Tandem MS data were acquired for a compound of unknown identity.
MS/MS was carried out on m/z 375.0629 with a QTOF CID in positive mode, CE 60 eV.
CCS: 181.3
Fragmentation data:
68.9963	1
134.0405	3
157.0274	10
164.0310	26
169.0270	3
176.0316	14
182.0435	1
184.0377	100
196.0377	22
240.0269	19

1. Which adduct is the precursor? [M+H]+
2. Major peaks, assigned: 240.0269 C11H5F3NO2+, 196.0377 C10H5F3N+, 184.0377 C9H5F3N+, 164.0310 C9H4F2N+
3. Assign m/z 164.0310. C9H4F2N+
4. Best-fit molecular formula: C15H13F3N2O4S
5. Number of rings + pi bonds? 9
6. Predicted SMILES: O=C(c1cc2ccc(C(F)(F)F)cc2[nH]c1=O)N1CCS(=O)(=O)CC1
